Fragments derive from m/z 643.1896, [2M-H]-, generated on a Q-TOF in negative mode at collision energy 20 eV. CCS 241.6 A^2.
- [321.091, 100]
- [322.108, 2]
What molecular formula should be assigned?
C15H18N2O4S
